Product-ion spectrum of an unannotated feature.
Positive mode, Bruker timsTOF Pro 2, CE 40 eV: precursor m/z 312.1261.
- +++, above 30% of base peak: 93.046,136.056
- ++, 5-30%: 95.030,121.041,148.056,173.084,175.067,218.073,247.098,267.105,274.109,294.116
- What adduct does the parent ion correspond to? [M+H]+
- Determine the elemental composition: C16H14FN5O
- SMILES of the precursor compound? Cc1cnc(C(=O)Nc2cnn(-c3ccccc3F)c2C)cn1
